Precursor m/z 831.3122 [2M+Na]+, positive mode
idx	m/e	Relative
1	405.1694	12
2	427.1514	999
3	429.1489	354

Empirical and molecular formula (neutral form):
C20H25ClN4O3
Instrument:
Bruker timsTOF Pro 2
CE:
40 eV
Collision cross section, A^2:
281.7
